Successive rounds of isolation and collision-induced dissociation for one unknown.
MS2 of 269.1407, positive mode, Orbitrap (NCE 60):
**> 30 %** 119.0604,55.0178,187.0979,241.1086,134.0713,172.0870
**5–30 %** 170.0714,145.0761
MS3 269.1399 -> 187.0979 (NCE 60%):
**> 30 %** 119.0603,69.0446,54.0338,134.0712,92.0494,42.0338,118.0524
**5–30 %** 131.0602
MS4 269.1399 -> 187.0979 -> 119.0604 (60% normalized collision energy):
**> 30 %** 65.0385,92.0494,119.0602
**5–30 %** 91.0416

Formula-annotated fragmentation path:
C15H17N4O+ -(C5H6O)-> C10H11N4+ -(C3H4N2)-> C7H7N2+
1. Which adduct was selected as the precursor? [M+H]+
2. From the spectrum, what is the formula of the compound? C15H16N4O
3. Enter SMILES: c1ccc2c(c1)ncn2CCc1noc(C2CCC2)n1
